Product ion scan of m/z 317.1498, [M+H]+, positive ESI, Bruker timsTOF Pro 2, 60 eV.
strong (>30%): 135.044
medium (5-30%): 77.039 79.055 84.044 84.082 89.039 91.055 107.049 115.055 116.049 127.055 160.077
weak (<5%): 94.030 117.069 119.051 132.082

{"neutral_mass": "316.1423", "formula": "C17H20N2O4", "fragments": "135.044 C8H7O2+, 116.049 C8H6N+, 107.049 C7H7O+, 91.055 C7H7+, 84.082 C5H10N+, 84.044 C4H6NO+, 79.055 C6H7+, 77.039 C6H5+", "smiles": "c1cc(CNC(=O)C2CC(=O)N(CC3CC3)C2)cc(C(=O)O)c1"}
